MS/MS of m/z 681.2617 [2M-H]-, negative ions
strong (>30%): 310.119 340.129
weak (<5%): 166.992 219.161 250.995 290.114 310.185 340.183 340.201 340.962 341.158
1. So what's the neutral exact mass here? 341.1351
2. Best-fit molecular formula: C16H18F3N3O2
3. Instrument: Bruker timsTOF Pro 2
4. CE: 60 eV
5. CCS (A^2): 254.2
